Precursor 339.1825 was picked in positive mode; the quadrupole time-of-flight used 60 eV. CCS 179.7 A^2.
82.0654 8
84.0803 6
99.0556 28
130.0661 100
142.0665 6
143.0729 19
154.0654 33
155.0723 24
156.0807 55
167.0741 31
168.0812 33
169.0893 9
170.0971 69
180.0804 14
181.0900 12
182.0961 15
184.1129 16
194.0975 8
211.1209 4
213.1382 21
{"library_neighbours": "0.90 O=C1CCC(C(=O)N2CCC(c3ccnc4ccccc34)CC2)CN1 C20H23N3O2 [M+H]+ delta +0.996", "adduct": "[M+H]+", "candidate_formulas": "C19H22N4O2 (+2.8 ppm), C16H26N4O2S (-7.2 ppm), C16H32ClO3P (-7.5 ppm), C12H27FN6S2 (+8.7 ppm); 37 CHNOPSFCl formulas within 10 ppm", "formula": "C19H22N4O2", "precursor_ion": "C19H23N4O2+", "smiles": "NC(=O)NC1(C(=O)N2CCC(c3ccnc4ccccc34)CC2)CC1", "name": "{1-[4-(quinolin-4-yl)piperidine-1-carbonyl]cyclopropyl}urea"}
